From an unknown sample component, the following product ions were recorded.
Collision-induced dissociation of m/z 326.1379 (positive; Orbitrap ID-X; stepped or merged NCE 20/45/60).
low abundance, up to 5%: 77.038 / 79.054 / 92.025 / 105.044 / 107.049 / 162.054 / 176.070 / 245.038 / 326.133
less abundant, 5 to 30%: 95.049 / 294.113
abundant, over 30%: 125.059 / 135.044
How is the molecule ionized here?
[M+H]+
Q: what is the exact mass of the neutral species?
325.1314
Q: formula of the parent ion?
C19H20NO4+
Peak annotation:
294.113 C18H16NO3+, 135.044 C8H7O2+, 107.049 C7H7O+, 95.049 C6H7O+, 92.025 C6H4O+
What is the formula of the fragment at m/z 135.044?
C8H7O2+
What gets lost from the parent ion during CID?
CH4O (methanol) to 294.113
Identify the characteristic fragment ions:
135.044 = methylenedioxybenzyl or methoxybenzoyl
Suggest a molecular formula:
C19H19NO4
Double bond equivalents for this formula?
11
Which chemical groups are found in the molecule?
amide; methoxy; benzene ring; furan
Can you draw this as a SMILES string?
COc1cccc(C(=O)NCC(OC)c2cc3ccccc3o2)c1
